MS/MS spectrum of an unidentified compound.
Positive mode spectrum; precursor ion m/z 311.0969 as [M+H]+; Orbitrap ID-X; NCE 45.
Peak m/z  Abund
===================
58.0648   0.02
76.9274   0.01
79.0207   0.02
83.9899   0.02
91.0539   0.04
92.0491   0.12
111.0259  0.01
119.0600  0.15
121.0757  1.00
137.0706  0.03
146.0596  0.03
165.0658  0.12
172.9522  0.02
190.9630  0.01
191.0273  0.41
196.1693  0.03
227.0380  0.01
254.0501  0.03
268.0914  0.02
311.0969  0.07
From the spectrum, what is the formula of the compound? C16H14N4OS. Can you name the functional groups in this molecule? amide; benzene ring; thiazole. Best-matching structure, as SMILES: Cc1cccc2sc(NC(=O)c3cc4c(nn3)CCC4)nc12.
